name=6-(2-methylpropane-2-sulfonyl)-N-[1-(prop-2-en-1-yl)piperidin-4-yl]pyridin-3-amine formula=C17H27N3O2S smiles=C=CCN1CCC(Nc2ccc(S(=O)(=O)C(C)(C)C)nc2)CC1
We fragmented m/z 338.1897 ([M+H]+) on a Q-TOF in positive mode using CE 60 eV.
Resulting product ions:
INTENSE, above 30% of base peak at m/z 96.081 [C6H10N+] / 124.113 [C8H14N+].
MODERATE, 5-30% at m/z 68.050 [C4H6N+] / 70.066 [C4H8N+] / 80.050 [C5H6N+] / 81.058 [C5H7N+] / 82.066 [C5H8N+] / 84.081 [C5H10N+] / 94.065 [C6H8N+] / 108.081 [C7H10N+] / 109.089 [C7H11N+] / 122.097 [C8H12N+].
FAINT, below 5% at m/z 67.055 [C5H7+] / 79.055 [C6H7+] / 81.070 [C6H9+] / 95.074 [C6H9N+] / 95.086 [C7H11+] / 119.061 [C7H7N2+] / 120.081 [C8H10N+] / 168.035 [C7H8N2OS+].
